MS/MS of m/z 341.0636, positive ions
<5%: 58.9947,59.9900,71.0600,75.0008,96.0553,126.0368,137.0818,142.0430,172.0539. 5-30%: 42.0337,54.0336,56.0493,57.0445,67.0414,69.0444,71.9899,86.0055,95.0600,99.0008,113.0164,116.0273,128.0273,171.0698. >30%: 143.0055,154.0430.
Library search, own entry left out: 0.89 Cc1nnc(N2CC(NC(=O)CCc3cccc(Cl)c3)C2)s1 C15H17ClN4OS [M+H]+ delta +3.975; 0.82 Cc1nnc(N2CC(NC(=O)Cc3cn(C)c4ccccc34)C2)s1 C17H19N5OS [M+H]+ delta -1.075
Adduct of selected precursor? [M+H]+
Possible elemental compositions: C14H14ClFN4OS (+0.7 ppm), C14H8N6O5 (+2.1 ppm), C9H18ClFO10 (-2.7 ppm), C8H15F3N2O7S (+3.3 ppm), C11H12ClF3N4O3 (+3.9 ppm); 58 CHNOPSFCl formulas within 5 ppm
Chemical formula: C14H14ClFN4OS
Annotation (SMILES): Cc1nnc(N2CC(NC(=O)Cc3c(F)cccc3Cl)C2)s1
Instrument: Orbitrap ID-X
CE: 60% (normalized)
